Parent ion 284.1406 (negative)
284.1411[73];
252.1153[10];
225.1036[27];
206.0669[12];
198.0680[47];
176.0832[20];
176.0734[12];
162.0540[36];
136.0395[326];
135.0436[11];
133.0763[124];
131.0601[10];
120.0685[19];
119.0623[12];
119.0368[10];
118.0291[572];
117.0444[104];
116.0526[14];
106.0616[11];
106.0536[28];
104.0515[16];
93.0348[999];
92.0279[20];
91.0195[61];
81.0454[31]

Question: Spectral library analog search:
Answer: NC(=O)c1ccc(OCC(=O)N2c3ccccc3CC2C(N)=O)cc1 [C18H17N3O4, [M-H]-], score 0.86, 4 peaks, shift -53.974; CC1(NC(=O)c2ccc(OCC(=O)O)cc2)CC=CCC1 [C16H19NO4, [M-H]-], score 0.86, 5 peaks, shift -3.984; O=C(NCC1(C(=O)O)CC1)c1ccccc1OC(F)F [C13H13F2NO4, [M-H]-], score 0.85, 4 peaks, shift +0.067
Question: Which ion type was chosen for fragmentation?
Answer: [M-H]-
Question: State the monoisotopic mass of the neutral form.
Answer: 285.1477
Question: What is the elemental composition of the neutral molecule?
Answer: C16H19N3O2
Question: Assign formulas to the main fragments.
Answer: 136.0395 C7H6NO2-, 118.0291 C7H4NO-, 93.0348 C6H5O-
Question: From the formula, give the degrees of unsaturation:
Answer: 9
Question: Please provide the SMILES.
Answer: COc1ccccc1C(=O)N1CCCCC1c1ncc[nH]1
Question: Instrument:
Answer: Bruker timsTOF Pro 2
Question: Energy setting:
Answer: 40 eV
Question: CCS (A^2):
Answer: 166.2
